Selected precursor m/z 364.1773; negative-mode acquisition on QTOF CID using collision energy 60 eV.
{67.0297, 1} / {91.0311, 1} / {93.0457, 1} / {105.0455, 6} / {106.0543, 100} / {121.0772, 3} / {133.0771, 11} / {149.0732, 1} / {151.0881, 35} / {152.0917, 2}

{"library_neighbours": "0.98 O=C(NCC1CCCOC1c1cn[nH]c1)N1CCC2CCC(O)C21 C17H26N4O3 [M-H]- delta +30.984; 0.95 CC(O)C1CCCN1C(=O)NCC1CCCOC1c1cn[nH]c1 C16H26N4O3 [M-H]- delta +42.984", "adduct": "[M-H]-", "formula": "C20H23N5O2", "precursor_ion": "C20H22N5O2-", "fragments": "151.0881 C8H11N2O-; 133.0771 C8H9N2-; 121.0772 C7H9N2-; 106.0543 C6H6N2-; 105.0455 C6H5N2-", "smiles": "O=C(NCC1CCCOC1c1cn[nH]c1)c1cccc(Cn2ccnc2)c1"}
